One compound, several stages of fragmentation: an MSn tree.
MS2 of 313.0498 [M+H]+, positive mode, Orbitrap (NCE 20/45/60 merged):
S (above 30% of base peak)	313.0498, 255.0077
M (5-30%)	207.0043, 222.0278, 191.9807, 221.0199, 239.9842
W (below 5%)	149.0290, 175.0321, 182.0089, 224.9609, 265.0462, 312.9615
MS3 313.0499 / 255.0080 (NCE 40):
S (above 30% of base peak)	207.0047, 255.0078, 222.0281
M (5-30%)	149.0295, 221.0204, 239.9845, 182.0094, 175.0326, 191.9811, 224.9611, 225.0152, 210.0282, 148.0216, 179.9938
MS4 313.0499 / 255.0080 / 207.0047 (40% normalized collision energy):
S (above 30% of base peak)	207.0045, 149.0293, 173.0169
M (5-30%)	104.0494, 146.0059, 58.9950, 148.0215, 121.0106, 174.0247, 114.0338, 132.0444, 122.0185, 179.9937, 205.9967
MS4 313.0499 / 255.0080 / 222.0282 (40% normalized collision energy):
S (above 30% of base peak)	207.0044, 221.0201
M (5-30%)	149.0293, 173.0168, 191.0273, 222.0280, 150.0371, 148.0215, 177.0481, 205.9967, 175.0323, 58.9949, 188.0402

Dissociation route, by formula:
C13H17N2OS3+, minus C3H6O gives C10H11N2S3+, minus CH4S gives C9H7N2S2+
C13H17N2OS3+, minus C3H6O gives C10H11N2S3+, minus HS gives C10H10N2S2+
formula: C13H16N2OS3
smiles: c12c(SC)nc(SC)nc1sc1c2CC(C)(C)OC1
name: 6,6-dimethyl-2,4-bis(methylsulfanyl)-5,8-dihydro-6H-pyrano[4',3':4,5]thieno[2,3-d]pyrimidine
